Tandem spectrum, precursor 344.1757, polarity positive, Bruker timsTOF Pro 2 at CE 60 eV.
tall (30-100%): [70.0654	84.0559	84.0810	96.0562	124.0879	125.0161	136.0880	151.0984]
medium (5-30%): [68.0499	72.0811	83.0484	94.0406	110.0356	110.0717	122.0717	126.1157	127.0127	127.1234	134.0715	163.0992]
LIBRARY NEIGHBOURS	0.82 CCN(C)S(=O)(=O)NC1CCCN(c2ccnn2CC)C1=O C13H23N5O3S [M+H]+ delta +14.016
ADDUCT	[M+H]+
NEUTRAL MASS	343.1678
FORMULA	C14H25N5O3S
FRAGMENTS	151.0984 C7H11N4+; 136.0880 C7H10N3+; 134.0715 C7H8N3+; 124.0879 C6H10N3+; 96.0562 C4H6N3+; 94.0406 C4H4N3+; 84.0810 C5H10N+; 70.0654 C4H8N+
SMILES	CCN(CC)S(=O)(=O)NC1CCCN(c2ccnn2CC)C1=O
